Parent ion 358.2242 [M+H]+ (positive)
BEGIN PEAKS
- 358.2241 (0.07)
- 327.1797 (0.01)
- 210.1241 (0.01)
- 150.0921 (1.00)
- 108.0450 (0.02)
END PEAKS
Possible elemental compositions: C19H27N5O2 (+1.3 ppm), C13H33Cl2N7 (-1.5 ppm), C16H28FN5O3 (-1.9 ppm); 29 CHNOPSFCl formulas within 10 ppm
Give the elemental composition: C19H27N5O2
Identify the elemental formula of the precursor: C19H28N5O2+
Give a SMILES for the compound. Cc1c(C(=O)NC2CCC(=O)N(C)C2c2ccnn2C)ccn1C(C)C
Instrument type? Bruker timsTOF Pro 2
Energy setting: 20 eV
Collision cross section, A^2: 193.6
